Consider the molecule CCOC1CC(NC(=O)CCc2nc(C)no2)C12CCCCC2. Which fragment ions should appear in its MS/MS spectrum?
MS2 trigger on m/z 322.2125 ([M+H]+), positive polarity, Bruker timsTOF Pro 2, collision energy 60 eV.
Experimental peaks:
HIGH, >30%: [77.0386 79.0545 93.0699 91.0544 67.0544]
MID, 5-30%: [95.0858 81.0700 121.1019 83.0242 69.0449 138.1278]
LOW, <5%: [105.0700]
CCS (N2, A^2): 179.4
